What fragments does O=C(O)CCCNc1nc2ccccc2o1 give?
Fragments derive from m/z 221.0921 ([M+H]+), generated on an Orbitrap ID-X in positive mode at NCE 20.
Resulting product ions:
(203.0824,100.0) "C11H11N2O2+" / (221.0932,66.1) "C11H13N2O3+" /
(135.0558,16.9) "C7H7N2O+" / (87.0442,6.8) "C4H7O2+" /
(185.0718,2.4) "C11H9N2O+"
